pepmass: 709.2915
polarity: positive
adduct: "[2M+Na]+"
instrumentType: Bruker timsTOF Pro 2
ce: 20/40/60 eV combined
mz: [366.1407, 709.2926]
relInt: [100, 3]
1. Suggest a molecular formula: C16H20F3N3O2
